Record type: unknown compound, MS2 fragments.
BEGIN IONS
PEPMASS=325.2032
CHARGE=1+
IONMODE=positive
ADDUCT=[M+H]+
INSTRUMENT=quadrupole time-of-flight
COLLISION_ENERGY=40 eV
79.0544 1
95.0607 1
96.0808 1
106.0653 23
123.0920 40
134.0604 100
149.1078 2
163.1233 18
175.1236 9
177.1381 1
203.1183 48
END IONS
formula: C19H24N4O
smiles: C1CCc2nc(C3CCCN3Cc3ccc(C(N)=O)cc3)[nH]c2C1
